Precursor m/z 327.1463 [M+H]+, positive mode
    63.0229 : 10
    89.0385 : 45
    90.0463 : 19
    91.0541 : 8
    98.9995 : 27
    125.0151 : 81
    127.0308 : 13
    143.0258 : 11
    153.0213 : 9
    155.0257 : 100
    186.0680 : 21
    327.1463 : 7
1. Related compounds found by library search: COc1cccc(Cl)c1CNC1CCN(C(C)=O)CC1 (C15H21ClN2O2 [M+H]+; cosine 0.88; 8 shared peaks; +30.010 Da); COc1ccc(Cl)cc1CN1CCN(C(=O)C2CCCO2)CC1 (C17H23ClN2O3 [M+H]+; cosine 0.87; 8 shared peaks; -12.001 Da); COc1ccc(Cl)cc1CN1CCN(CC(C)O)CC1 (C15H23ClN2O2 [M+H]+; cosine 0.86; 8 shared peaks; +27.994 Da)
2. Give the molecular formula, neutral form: C16H23ClN2O3
3. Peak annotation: 186.0680 C9H13ClNO+; 155.0257 C8H8ClO+; 125.0151 C7H6Cl+; 98.9995 C5H4Cl+; 89.0385 C7H5+
4. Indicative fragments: 125.0151 = chlorobenzyl, 91.0541 = benzyl/tropylium
5. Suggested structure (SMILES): c1c(Cl)ccc(OC)c1CN(C)C(=O)NC1CCCOCC1
6. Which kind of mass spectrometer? Orbitrap ID-X, MSn scans merged into one pseudo-MS2
7. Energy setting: NCE 20/30/40/60 merged
